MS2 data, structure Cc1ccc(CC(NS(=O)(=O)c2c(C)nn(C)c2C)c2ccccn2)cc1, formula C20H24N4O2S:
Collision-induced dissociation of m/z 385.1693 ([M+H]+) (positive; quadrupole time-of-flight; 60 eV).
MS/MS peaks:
# MAJOR
105.0702 180.0815 181.0892 194.0972 196.1127
# MODERATE
78.0339 91.0544 111.0921 117.0576 167.0735 193.0897
# MINOR
77.0388 79.0546 103.0544 129.0703 154.0743 209.1064
